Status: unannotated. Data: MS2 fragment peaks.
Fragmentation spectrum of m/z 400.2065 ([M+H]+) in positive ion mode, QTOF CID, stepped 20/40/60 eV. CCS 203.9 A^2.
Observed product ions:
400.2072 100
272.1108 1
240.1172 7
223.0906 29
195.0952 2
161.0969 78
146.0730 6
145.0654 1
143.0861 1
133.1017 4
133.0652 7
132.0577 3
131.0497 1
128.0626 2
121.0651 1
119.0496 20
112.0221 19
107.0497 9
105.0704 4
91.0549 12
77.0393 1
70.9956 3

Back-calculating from [M+H]+, 400.2065 - 1.0073 yields a neutral mass of 399.1992 Da.
formula_candidates=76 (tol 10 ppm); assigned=C22H29N3O2S; error=+2.9 ppm; rdbe=10
Sub-formulas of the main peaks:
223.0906 C11H15N2OS+, loss of C11H15NO
161.0969 C11H13O+, loss of C11H17N3OS
133.0652 C9H9O+, loss of C13H21N3OS
119.0496 C8H7O+, loss of C14H23N3OS
112.0221 C5H6NS+, loss of C17H24N2O2
107.0497 C7H7O+, loss of C15H23N3OS
91.0549 C7H7+, loss of C15H23N3O2S; benzyl/tropylium
Substructures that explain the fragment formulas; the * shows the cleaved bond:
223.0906 *C(=O)C1CCN(Cc2csc(C)n2)CC1
161.0969 *C1CC(C)(C)Oc2ccccc21
133.0652 *c1ccccc1OC(*)(C)C
112.0221 *Cc1csc(C)n1
Record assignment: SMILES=Cc1nc(CN2CCC(C(=O)NC3CC(C)(C)Oc4ccccc43)CC2)cs1; formula=C22H29N3O2S
